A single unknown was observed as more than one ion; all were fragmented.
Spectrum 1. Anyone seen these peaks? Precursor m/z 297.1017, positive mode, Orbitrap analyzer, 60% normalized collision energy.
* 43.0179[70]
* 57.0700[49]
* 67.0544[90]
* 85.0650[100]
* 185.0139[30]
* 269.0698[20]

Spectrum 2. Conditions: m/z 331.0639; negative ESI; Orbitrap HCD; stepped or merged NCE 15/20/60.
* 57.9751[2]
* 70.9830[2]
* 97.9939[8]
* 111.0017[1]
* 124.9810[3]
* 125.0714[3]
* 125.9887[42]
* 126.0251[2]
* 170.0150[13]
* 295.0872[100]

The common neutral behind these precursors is 296.0944 from 297.1017 as [M+H]+, 296.0945 from 331.0639 as [M+Cl]-.
formula: C12H16N4O3S
fragments: from the [M+Cl]- precursor, 295.0872 C12H15N4O3S-
smiles: CCOC(=O)c1ncn2nc(NCC3CCCO3)sc12
